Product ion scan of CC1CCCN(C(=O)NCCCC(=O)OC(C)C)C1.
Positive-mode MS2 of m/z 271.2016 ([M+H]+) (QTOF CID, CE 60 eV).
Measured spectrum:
mz = [69.0345,70.0290,70.0658,77.0393,79.0551,81.0705,82.0662,83.0863,84.0451,84.0813,86.0605,87.0446,96.0822,98.0968,100.1124,126.0916]
intensity = [0.07,0.03,0.06,0.05,0.11,0.07,0.14,0.32,0.05,1.00,0.39,0.08,0.03,0.74,0.40,0.13]
annotation = ["C4H5O+","C3H4NO+","C4H8N+","","C6H7+","C6H9+","C5H8N+","C6H11+","C4H6NO+","C5H10N+","C4H8NO+","C4H7O2+","C6H10N+","C6H12N+","C6H14N+","C7H12NO+"]
CCS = 170.4
